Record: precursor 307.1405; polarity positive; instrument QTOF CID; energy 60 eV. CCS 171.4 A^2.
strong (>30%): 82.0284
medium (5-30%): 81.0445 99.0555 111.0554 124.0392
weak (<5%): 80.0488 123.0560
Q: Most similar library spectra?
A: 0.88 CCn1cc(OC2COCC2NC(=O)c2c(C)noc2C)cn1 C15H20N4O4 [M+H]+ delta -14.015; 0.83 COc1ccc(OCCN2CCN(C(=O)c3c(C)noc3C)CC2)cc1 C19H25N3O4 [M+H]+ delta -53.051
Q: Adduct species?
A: [M+H]+
Q: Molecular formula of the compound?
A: C14H18N4O4
Q: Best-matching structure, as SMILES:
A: c1(C(=O)NC2COCC2Oc2cnn(C)c2)c(C)noc1C
